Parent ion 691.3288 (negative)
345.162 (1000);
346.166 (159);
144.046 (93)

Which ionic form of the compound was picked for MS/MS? [2M-H]-. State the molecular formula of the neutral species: C22H22N2O2. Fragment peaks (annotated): 345.162 C22H21N2O2-, 144.046 C9H6NO-. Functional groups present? amide; benzene ring; pyridine. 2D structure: O=C(NC1CCCC(c2ccccc2)C1)c1cc2ccccc2c(=O)[nH]1. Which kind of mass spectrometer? Bruker timsTOF Pro 2. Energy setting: 40 eV. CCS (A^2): 256.1.
